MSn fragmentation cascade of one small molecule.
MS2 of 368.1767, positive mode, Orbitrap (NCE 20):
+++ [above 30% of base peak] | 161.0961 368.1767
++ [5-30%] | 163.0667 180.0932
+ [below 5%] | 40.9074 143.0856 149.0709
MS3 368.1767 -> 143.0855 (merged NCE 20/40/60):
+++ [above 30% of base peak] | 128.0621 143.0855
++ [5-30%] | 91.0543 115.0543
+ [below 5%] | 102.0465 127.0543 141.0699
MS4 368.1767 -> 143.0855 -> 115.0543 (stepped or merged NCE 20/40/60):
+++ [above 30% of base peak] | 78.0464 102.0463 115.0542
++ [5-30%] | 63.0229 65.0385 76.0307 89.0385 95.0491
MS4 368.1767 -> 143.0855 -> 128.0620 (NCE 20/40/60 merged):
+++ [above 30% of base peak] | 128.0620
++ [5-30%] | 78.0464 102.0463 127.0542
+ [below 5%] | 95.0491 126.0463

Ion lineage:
C21H23FN3O2+ -(C10H12FN3O2)-> C11H11+ -(C2H4)-> C9H7+
C21H23FN3O2+ -(C10H12FN3O2)-> C11H11+ -(CH3)-> C10H8+
So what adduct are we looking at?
[M+H]+
From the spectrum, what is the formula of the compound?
C21H22FN3O2
Proposed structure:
Cn1c(CNC(=O)C2(c3ccccc3)CCOCC2)nc2cc(F)ccc21
